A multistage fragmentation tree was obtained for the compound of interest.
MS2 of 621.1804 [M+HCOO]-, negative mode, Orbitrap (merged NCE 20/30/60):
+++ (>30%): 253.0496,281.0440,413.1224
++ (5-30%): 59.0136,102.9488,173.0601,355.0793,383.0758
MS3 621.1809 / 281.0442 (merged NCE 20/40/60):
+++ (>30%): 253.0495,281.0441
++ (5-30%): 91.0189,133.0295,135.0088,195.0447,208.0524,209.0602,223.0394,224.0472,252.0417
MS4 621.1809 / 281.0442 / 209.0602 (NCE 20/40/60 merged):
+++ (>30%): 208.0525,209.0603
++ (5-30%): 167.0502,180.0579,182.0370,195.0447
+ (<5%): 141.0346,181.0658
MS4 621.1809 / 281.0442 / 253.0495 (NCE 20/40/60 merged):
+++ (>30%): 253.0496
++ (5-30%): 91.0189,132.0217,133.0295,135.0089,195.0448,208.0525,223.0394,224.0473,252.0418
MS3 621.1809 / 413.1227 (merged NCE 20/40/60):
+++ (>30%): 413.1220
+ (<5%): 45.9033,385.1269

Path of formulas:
C29H33O15-, minus C13H24O10 gives C16H9O5-, minus C2O3 gives C14H9O2-
C29H33O15-, minus C13H24O10 gives C16H9O5-, minus CO gives C15H9O4-
C29H33O15-, minus C7H12O7 gives C22H21O8-
Formula: C28H32O13
Np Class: Shikimates and Phenylpropanoids / Lignans
Smiles: COc1cc(C2c3cc4c(c(OC5OC(CO)C(O)C(O)C5O)c3CC3COC(=O)C32)OCO4)cc(OC)c1OC
Name: (-)-beta-Peltatin-5-o-beta-D-glucopyranoside
Reported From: Podophyllum peltatum
